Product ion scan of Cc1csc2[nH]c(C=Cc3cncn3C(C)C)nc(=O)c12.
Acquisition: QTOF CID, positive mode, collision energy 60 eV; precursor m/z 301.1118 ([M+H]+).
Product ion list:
Big peaks: 93.0456	120.0560	121.0402	140.0171
Mid-size peaks: 85.0113	112.0221	187.0331
Small peaks: 68.0501	118.0406	139.0093	170.0709	205.0430	214.0438	215.0279	216.0594	232.0547
Collision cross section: 176.7
